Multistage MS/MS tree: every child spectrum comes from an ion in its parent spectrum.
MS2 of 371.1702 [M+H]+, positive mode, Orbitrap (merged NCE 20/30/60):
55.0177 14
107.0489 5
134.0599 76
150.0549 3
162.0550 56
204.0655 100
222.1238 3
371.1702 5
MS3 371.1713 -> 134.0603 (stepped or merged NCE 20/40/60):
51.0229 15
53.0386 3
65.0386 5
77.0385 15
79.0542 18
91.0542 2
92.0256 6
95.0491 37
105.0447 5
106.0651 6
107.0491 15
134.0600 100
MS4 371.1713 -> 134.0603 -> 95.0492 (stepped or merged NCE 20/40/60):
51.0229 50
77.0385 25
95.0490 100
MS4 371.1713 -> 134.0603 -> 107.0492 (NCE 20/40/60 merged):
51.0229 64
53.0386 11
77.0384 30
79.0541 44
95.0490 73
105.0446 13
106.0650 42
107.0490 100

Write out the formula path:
C19H23N4O4+ -(C11H15N3O3)-> C8H8NO+ -(C2HN)-> C6H7O+
C19H23N4O4+ -(C11H15N3O3)-> C8H8NO+ -(CHN)-> C7H7O+
FORMULA: C19H22N4O4
SMILES: Cc1noc(C2CCCN(C(=O)CCN3C(=O)COc4ccccc43)C2)n1
